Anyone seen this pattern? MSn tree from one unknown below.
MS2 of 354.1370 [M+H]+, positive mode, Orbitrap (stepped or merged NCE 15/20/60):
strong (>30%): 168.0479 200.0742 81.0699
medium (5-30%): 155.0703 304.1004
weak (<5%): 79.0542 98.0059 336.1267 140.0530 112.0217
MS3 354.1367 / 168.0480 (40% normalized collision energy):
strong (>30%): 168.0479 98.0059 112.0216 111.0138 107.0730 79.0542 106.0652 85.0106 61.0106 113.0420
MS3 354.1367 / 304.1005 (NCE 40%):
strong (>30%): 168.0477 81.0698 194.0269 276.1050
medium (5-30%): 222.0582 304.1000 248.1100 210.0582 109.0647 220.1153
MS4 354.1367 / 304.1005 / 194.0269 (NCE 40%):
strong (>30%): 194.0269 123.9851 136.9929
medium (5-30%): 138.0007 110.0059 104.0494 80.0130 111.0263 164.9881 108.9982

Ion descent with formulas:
C17H24NO5S+, minus C9H14O4 gives C8H10NOS+
C17H24NO5S+, minus CH6O2 gives C16H18NO3S+, minus C7H10O gives C9H8NO2S+
Formula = C17H23NO5S
Smiles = CCCc1cc(C(=O)OC)c(NC(=O)C2CCCCC2C(=O)O)s1
Name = 2-({[3-(methoxycarbonyl)-5-propylthien-2-yl]amino}carbonyl)cyclohexanecarboxylic acid
